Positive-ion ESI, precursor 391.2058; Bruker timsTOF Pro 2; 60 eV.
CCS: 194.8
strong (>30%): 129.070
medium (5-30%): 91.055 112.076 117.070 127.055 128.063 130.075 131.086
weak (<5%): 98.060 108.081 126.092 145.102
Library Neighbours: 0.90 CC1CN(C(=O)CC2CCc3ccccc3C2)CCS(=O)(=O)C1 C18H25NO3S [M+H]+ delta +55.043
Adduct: [M+H]+
Neutral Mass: 390.1977
Candidate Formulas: C18H31FN2O4S (-0.9 ppm), C15H29F3N2O6 (+1.9 ppm), C21H30N2O3S (+2.1 ppm), C19H29F3N2OS (+8.3 ppm); 80 CHNOPSFCl formulas within 10 ppm
Formula: C21H30N2O3S
Diagnostic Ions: 91.055 = benzyl/tropylium
Smiles: CN=S1(=O)CCC2(CC1)CN(C(=O)CC1CCc3ccccc3C1)CCO2
